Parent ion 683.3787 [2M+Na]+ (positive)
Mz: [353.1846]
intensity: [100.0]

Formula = C19H26N2O3
Fragments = 353.1846 C19H26N2NaO3+
Instrument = Bruker timsTOF Pro 2
Collision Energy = 40 eV
Ccs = 252.6
